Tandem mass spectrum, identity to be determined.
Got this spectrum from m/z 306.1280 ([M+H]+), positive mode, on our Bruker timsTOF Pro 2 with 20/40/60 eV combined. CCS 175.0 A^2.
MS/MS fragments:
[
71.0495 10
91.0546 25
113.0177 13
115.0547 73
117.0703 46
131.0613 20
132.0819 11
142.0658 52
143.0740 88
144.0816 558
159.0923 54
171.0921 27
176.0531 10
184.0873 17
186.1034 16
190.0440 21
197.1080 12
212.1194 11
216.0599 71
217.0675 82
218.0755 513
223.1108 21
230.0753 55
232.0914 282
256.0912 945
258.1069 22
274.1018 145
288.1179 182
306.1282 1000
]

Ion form [M+H]+; neutral M computed as 306.1280 - 1.0073 = 305.1207.
Tolerance 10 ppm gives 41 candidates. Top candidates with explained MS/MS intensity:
C10H22F2NO5P +1.2 ppm, 64%
C15H19N3O2S +3.0 ppm, 96%
C8H22ClFN5O2P +7.7 ppm, 55%
C10H17F2N7S -8.8 ppm, 84%
C12H20F5NS -9.6 ppm, 61%
Checked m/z 288.1179 again - fits C15H18N3OS+ under C15H19N3O2S, nothing fits under C10H17F2N7S.
Top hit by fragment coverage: C15H19N3O2S [+3.0 ppm, RDBE 8]
Explained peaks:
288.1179 C15H18N3OS+, loss of water (H2O)
274.1018 C14H16N3OS+, loss of methanol (CH4O)
256.0912 C14H14N3S+, loss of CH6O2
232.0914 C12H14N3S+, loss of C3H6O2
218.0755 C11H12N3S+, loss of C4H8O2
Product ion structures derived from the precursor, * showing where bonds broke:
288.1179 *C(COC)CSc1n[nH]c(-c2ccc3c(c2)CCC3)n1
274.1018 *CC(O)CSc1n[nH]c(-c2ccc3c(c2)CCC3)n1
256.0912 *CC(*)CSc1n[nH]c(-c2ccc3c(c2)CCC3)n1
232.0914 *CSc1n[nH]c(-c2ccc3c(c2)CCC3)n1
Solution: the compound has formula C15H19N3O2S and SMILES COCC(O)CSc1n[nH]c(-c2ccc3c(c2)CCC3)n1.
